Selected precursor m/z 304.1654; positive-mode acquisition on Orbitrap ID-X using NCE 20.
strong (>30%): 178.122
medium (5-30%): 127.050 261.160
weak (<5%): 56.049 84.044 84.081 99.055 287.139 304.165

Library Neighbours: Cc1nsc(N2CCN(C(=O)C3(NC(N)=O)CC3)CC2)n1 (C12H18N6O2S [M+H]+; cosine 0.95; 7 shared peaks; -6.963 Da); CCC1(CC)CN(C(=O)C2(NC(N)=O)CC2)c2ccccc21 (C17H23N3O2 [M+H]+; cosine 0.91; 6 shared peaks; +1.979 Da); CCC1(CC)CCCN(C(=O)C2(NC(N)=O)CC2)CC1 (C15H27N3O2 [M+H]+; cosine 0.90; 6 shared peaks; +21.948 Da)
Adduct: [M+H]+
Formula: C16H21N3O3
Fragments: 261.160 C15H21N2O2+; 178.122 C11H16NO+; 127.050 C5H7N2O2+
Groups: amide, phenol, urea, benzene ring, piperidine
Smiles: NC(=O)NC1(C(=O)N2CCC(c3ccc(O)cc3)CC2)CC1
